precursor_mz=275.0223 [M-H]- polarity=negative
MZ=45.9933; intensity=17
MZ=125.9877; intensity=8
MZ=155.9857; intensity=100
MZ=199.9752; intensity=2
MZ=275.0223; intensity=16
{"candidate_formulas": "C9H13ClF3O2P (+0.7 ppm), C12H9N2O4P (-1.5 ppm), C13H9ClN2O3 (-2.1 ppm), C13H12Cl2F2 (+4.2 ppm), C7H12F3N2O2PS (-4.9 ppm); 21 CHNOPSFCl formulas within 5 ppm", "formula": "C13H9ClN2O3", "rdbe": "10", "groups": "amide, nitro, benzene ring, aryl chloride", "smiles": "O=C(Nc1ccccc1)c1cc([N+](=O)[O-])ccc1Cl", "instrument": "Orbitrap ID-X, MSn scans merged into one pseudo-MS2", "collision_energy": "merged NCE 15/20/30/40/60"}
